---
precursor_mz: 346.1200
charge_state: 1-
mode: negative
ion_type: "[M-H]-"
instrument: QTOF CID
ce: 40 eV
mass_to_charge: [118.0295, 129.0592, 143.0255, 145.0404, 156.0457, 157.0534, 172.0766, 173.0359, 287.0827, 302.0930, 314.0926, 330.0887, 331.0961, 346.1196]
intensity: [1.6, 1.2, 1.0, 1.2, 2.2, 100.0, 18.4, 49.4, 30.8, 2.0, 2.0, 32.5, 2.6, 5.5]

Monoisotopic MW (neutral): 347.1270
Molecular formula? C20H17N3O3
Give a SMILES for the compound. COc1ccc2cc(C(=O)Nc3ccc4c(c3)C(=O)NC4)c(C)nc2c1
